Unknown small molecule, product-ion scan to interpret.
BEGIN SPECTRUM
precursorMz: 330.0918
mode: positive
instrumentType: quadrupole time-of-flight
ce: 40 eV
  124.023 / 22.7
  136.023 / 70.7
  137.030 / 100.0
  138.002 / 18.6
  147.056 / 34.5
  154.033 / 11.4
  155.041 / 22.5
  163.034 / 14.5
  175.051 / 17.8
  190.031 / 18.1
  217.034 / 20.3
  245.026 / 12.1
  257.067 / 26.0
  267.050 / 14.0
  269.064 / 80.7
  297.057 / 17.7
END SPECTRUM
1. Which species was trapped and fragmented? [M+H]+
2. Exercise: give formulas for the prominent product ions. 147.056 C8H7N2O+, 137.030 C7H7NS+, 136.023 C7H6NS+
3. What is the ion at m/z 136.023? C7H6NS+
4. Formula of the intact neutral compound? C16H15N3O3S
5. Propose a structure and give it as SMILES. COc1ccc(-c2noc(-c3cnc(C4CCCO4)s3)n2)cc1
